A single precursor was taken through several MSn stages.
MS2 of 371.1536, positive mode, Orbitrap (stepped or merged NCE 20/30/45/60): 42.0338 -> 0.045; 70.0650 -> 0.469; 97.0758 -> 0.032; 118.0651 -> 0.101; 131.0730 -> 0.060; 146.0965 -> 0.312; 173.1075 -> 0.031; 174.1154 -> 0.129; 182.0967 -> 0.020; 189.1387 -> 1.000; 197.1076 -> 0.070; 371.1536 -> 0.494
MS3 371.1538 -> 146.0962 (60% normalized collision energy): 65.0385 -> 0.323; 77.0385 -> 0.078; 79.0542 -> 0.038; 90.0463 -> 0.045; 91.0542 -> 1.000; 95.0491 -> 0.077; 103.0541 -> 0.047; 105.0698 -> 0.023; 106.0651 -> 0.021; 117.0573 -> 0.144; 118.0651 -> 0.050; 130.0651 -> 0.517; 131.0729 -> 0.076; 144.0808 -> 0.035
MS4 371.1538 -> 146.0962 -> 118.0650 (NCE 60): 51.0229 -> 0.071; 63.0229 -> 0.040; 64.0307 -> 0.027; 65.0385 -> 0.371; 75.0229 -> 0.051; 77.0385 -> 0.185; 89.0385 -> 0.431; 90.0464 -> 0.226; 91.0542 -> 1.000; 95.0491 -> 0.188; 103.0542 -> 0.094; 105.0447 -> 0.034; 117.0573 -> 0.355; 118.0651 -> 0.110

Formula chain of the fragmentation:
C19H23N4O2S+ -(C9H11N3O2S)-> C10H12N+ -(C2H4)-> C8H8N+
1. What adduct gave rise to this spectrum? [M+H]+
2. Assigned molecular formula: C19H22N4O2S
3. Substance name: 3-{[4-(2-methylphenyl)piperazin-1-yl]methyl}-2H-1lambda6,2,4-benzothiadiazine-1,1-dione
4. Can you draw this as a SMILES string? Cc1ccccc1N1CCN(CC2=NS(=O)(=O)c3ccccc3N2)CC1
